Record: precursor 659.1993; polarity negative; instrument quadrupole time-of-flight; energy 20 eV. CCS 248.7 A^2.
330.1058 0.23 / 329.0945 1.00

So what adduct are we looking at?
[2M-H]-
Best-fit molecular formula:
C17H18N2O3S
